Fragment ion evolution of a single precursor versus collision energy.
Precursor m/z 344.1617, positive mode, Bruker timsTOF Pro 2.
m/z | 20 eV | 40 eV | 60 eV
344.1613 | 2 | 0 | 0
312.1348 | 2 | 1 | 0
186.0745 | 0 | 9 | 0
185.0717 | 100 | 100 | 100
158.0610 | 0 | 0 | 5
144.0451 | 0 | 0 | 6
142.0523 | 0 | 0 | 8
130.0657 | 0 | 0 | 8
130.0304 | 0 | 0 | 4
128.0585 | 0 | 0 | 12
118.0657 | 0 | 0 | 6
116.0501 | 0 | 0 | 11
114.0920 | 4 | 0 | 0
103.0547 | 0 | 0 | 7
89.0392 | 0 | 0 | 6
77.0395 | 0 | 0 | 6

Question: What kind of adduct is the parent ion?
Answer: [M+H]+
Question: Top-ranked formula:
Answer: C18H21N3O4
Question: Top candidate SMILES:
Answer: c1ccccc1-c1c(C(=O)N2CCCC2(COC)C(=O)O)cnn1C
